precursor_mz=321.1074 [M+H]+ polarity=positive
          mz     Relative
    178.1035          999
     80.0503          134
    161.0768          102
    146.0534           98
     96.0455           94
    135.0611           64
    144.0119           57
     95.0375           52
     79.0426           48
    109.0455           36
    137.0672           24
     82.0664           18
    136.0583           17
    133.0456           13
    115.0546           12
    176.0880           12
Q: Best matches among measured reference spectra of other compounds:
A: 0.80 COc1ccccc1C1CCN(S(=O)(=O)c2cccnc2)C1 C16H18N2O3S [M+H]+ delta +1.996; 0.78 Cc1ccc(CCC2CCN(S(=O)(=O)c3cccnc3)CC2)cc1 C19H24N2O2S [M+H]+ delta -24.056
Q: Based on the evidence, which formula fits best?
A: C16H17FN2O2S
Q: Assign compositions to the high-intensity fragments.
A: 178.1035 C11H13FN+; 161.0768 C11H10F+; 146.0534 C10H7F+
Q: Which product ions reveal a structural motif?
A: 109.0455 = fluorobenzyl
Q: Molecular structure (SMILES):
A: CC1CC(c2ccc(F)cc2)CN1S(=O)(=O)c1cccnc1
Q: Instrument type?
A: Bruker timsTOF Pro 2
Q: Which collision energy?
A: 40 eV
Q: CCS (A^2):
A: 178.3
